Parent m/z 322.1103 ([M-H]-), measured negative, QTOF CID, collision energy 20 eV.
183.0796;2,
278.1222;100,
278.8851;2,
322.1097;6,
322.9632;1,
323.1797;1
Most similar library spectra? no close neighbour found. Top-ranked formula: C16H21NO4S. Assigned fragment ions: 278.1222 C15H20NO2S-. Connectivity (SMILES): O=C(O)CC1CCCCN1S(=O)(=O)c1ccc2c(c1)CCC2.
